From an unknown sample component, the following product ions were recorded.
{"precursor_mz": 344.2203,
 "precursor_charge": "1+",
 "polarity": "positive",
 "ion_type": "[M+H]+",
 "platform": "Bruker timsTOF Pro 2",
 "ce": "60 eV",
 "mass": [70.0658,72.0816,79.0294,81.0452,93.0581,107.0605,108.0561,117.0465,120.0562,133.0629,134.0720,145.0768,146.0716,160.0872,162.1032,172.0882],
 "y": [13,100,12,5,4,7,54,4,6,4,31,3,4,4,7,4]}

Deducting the [M+H]+ adduct from the precursor gives 344.2203 - 1.0073 = 343.2130 Da.
23 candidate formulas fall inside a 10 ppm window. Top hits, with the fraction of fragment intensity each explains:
C14H26FN7O2 -0.5 ppm, 94%
C15H30N5O2P -2.0 ppm, 94%
C17H25N7O +2.8 ppm, 100%
C14H29N7OS -7.0 ppm, 93%
C19H34ClNS +8.7 ppm, 88%
Going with C17H25N7O here - most fragments fit it, +2.8 ppm off, RDBE 9.
Fragments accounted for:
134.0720 C7H8N3+, loss of C10H18N4O
108.0561 C5H6N3+, loss of C12H20N4O
79.0294 C4H3N2+, loss of C13H23N5O
72.0816 C4H10N+, loss of C13H16N6O
70.0658 C4H8N+, loss of C13H18N6O
Annotation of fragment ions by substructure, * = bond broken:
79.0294 *c1cnccn1
72.0816 *CCN(C)C
70.0658 *CCN(C)C
The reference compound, c1cc(NC(=O)C2CCN(c3cnccn3)CC2)nn1CCN(C)C, has the formula C17H25N7O.
